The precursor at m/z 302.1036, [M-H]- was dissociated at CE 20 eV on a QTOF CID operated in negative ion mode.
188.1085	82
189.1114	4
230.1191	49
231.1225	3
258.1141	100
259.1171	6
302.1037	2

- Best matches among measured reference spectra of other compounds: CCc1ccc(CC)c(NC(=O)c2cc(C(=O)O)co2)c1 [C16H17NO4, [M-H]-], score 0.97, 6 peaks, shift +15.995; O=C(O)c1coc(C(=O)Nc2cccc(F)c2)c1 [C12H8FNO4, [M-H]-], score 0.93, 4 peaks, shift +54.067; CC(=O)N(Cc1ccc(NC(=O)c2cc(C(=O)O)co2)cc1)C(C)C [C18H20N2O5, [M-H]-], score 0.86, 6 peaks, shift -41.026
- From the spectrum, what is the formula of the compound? C16H17NO5
- Determine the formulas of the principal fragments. 258.1141 C15H16NO3-; 230.1191 C14H16NO2-
- What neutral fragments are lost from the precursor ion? CO2 (carbon dioxide) to 258.1141
- What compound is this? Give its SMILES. OC(=O)c1coc(C(=O)Nc2cccc(COC(C)C)c2)c1
